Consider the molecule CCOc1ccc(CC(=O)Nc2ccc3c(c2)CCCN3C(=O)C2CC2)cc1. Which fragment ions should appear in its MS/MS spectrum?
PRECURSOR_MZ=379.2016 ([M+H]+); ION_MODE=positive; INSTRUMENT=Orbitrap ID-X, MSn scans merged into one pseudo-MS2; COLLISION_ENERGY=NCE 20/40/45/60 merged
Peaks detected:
tall [>30%]:
107.0489 [C7H7O+] / 379.2010 [C23H27N2O3+]
medium [5-30%]:
51.0229 [C4H3+] / 69.0333 [C4H5O+] / 77.0385 [C6H5+] / 121.0758 / 132.0680 / 135.0803 [C9H11O+] / 147.0915 [C9H11N2+] / 148.0993 [C9H12N2+] / 149.1072 [C9H13N2+] / 161.1072 [C10H13N2+] / 189.1022 [C11H13N2O+] / 217.1336 [C13H17N2O+] / 311.1753 [C19H23N2O2+]
short [<5%]:
95.0490 [C6H7O+]
